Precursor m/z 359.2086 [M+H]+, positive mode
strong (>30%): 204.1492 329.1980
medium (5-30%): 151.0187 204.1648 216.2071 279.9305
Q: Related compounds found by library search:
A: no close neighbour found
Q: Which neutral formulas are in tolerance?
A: C13H32Cl2N6O (-0.4 ppm), C12H26N10OS (+0.4 ppm), C19H26N4O3 (+2.3 ppm), C15H31FO8 (+2.9 ppm), C18H30O7 (+6.1 ppm); 44 CHNOPSFCl formulas within 10 ppm
Q: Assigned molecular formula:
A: C19H26N4O3
Q: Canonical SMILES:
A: CCc1noc(C)c1CN1CCC(Oc2ccnc(CNC(C)=O)c2)C1
Q: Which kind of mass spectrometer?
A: Bruker timsTOF Pro 2
Q: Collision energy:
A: 20 eV
Q: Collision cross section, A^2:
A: 184.7
